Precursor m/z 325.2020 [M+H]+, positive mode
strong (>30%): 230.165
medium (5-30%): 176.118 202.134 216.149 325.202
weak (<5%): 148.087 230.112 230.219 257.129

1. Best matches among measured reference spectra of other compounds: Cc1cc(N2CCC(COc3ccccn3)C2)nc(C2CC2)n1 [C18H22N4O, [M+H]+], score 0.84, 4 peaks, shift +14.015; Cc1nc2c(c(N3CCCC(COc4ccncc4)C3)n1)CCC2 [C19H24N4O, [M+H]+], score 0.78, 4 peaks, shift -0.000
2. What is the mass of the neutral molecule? 324.1950
3. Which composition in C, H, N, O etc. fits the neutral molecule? C19H24N4O
4. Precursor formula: C19H25N4O+
5. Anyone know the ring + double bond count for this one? 10
6. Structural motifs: pyridine; piperidine; pyrimidine
7. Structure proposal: c1cc(OCC2CCCN(c3cc(C4CCC4)ncn3)C2)ccn1
8. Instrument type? Orbitrap ID-X
9. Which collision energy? NCE 30%
